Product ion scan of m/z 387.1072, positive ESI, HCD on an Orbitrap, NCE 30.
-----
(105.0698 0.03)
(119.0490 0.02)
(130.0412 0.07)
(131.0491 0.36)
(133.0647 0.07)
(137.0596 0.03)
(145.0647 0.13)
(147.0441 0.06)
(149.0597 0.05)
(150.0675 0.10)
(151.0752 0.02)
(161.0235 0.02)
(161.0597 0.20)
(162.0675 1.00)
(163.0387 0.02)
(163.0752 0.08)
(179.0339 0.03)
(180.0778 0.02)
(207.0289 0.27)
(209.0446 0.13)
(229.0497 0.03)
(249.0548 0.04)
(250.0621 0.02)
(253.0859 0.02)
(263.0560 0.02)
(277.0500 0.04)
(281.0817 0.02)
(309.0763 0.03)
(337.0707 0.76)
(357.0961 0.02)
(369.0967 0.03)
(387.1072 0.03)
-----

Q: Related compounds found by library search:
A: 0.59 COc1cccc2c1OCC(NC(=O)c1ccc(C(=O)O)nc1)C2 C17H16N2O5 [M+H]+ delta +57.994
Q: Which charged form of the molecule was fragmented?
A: [M+H]+
Q: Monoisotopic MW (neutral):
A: 386.1002
Q: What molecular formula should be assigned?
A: C20H18O8
Q: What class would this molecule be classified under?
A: Lignans, neolignans and related compounds > Coumarinolignans
Q: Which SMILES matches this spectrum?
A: c12c(c(OC)cc3ccc(=O)oc13)OC(c1ccc(O)c(OC)c1)C(CO)O2
Q: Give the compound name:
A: Cleomiscosin A
Q: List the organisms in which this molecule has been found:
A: Hibiscus taiwanensis, Brucea javanica, among others
